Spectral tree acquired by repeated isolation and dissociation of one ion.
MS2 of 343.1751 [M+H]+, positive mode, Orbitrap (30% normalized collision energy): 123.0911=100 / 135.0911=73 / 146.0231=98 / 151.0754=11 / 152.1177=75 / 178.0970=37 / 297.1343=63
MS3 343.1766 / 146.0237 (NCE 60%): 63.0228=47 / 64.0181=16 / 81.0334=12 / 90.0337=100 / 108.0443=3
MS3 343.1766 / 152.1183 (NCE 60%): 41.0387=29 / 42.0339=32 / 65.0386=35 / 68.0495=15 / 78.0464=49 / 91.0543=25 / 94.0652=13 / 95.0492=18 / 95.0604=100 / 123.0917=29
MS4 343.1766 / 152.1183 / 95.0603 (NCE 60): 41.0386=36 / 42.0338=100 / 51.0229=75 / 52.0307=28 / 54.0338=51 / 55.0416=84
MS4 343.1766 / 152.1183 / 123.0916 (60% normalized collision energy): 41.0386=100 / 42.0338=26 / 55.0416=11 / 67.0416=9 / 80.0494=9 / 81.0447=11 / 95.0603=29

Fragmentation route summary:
C18H23N4O3+, minus C10H19N3O gives C8H4NO2+
C18H23N4O3+, minus C10H9NO3 gives C8H14N3+, minus C3H7N gives C5H7N2+
C18H23N4O3+, minus C10H9NO3 gives C8H14N3+, minus CH3N gives C7H11N2+
Q: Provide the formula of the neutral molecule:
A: C18H22N4O3
Q: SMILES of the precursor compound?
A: CCOC(=O)c1ccc(NC(=O)N2CCC(c3cnn(C)c3)C2)cc1
